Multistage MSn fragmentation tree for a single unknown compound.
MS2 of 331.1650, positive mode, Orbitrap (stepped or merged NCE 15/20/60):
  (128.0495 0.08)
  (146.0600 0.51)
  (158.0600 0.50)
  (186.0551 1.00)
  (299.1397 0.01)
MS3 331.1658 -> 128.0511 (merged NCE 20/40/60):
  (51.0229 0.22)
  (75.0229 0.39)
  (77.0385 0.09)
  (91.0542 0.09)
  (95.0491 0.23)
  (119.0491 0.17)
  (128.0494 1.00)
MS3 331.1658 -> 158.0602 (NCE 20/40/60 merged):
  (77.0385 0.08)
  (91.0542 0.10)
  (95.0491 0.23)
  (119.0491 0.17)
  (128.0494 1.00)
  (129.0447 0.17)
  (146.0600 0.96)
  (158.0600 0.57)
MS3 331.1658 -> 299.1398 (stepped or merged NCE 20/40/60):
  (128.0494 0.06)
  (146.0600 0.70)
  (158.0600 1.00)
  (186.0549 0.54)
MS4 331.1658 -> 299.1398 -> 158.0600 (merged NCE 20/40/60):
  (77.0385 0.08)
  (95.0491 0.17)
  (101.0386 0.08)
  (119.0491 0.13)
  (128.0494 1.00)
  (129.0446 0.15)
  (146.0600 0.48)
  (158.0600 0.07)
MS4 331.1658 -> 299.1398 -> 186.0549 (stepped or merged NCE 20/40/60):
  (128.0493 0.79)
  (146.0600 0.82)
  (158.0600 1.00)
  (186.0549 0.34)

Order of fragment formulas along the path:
C18H23N2O4+ -(C8H15NO3)-> C10H8NO+
C18H23N2O4+ -(CH4O)-> C17H19N2O3+ -(C7H11NO2)-> C10H8NO+
C18H23N2O4+ -(CH4O)-> C17H19N2O3+ -(C6H11NO)-> C11H8NO2+
1. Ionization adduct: [M+H]+
2. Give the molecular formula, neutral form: C18H22N2O4
3. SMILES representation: COC(=O)C(CC)(CC)NC(=O)Cn1ccc2ccccc2c1=O
